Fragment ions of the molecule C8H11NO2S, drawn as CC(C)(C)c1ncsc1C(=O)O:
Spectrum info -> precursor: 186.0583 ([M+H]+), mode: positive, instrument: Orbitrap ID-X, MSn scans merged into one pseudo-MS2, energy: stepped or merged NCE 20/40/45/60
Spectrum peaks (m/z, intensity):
- 53.0385 <3>
- 57.0697 <4> "C4H9+"
- 57.9871 <2>
- 58.9949 <34>
- 86.0057 <28> "C3H4NS+"
- 97.0105 <6>
- 112.0214 <3> "C5H6NS+"
- 126.0370 <6> "C6H8NS+"
- 127.0449 <4> "C6H9NS+"
- 129.9957 <50> "C4H4NO2S+"
- 142.0684 <8> "C7H12NS+"
- 152.0163 <6> "C7H6NOS+"
- 156.0112 <2> "C6H6NO2S+"
- 170.0270 <4> "C7H8NO2S+"
- 171.0348 <6> "C7H9NO2S+"
- 186.0583 <100> "C8H12NO2S+"
